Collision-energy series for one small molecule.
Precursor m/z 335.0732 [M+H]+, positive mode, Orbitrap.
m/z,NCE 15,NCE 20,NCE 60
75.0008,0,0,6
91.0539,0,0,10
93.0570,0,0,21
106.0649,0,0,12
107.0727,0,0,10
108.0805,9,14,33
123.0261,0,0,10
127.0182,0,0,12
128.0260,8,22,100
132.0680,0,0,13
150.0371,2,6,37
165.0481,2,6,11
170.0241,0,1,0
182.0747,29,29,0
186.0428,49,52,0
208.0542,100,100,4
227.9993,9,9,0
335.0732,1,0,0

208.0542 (C9H10N3OS+) rules the low-energy spectrum, and 128.0260 (C6H7ClN+) rules the high-energy one.
- Anyone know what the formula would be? C15H15ClN4OS
- What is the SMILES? Cc1ccc(NC(=S)NNC(=O)Nc2ccc(Cl)cc2)cc1
